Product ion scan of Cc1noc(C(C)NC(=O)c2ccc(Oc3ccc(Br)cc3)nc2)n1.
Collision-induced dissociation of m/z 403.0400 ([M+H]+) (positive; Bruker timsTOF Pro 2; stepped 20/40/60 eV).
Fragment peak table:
	(141.0579 200) (C10H7N+)
	(169.0531 366) (C9H5N4+)
	(197.0477 120) (C10H5N4O+)
	(275.9661 1000) (C12H7BrNO2+)
	(319.0073 263) (C14H12BrN2O2+)
	(403.0407 405) (C17H16BrN4O3+)
